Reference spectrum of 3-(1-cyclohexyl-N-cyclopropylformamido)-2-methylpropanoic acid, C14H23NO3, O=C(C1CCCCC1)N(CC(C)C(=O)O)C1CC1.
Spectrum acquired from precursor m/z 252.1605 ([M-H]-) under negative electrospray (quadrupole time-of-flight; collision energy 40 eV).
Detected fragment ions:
	(111.082 3) "C7H11O-"
	(114.056 3) "C5H8NO2-"
	(137.095 2) "C9H13O-"
	(139.111 13)
	(142.086 2) "C7H12NO2-"
	(148.112 10) "C10H14N-"
	(166.123 100) "C10H16NO-"
CCS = 165.2
